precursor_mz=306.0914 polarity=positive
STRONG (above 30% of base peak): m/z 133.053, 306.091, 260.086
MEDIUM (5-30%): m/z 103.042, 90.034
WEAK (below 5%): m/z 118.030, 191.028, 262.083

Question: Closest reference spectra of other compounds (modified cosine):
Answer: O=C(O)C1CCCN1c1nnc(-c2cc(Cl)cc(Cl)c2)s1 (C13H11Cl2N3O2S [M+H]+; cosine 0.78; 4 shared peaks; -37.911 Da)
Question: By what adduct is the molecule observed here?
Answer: [M+H]+
Question: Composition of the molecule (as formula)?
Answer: C14H15N3O3S
Question: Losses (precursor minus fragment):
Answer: CH2O2 (formic acid (or H2O + CO)) to 260.086
Question: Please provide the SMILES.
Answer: c1(N2CCCC2C(=O)O)nnc(-c2ccc(OC)cc2)s1
Question: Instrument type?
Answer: Bruker timsTOF Pro 2
Question: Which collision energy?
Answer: 20/40/60 eV combined
Question: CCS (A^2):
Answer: 168.1
